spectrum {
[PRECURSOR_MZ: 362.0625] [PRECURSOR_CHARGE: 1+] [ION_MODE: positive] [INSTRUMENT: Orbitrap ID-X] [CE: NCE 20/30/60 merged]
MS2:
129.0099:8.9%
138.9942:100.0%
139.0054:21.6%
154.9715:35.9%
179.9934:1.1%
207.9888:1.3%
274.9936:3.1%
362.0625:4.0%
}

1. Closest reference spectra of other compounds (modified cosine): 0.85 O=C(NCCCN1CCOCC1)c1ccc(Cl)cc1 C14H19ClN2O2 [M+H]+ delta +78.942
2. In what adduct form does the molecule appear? [M+H]+
3. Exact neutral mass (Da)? 361.0539
4. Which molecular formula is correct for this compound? C18H16ClNO3S
5. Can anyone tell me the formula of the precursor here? C18H17ClNO3S+
6. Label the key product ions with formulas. 274.9936 C14H8ClO2S+; 138.9942 C7H4ClO+; 129.0099 C6H6ClO+
7. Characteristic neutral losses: C4H9NO (morpholine) to 274.9936
8. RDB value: 11
9. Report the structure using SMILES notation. O=C(Oc1ccccc1C(=S)N1CCOCC1)c1ccc(Cl)cc1
